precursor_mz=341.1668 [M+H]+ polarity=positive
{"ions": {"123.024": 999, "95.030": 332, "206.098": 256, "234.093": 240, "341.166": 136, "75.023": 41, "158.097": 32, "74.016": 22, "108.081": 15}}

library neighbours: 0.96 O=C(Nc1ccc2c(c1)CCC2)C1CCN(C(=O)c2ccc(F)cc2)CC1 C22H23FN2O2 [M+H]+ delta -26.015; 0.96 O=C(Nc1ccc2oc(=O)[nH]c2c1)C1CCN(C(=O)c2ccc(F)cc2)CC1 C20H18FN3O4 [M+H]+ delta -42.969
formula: C20H21FN2O2
precursor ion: C20H22FN2O2+
fragments: 234.093 C13H13FNO2+, 206.098 C12H13FNO+, 123.024 C7H4FO+, 95.030 C6H4F+, 75.023 C6H3+
smiles: Cc1cccc(NC(=O)C2CCN(C(=O)c3ccc(F)cc3)CC2)c1
instrument: Bruker timsTOF Pro 2
collision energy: stepped 20/40/60 eV
ccs: 185.5
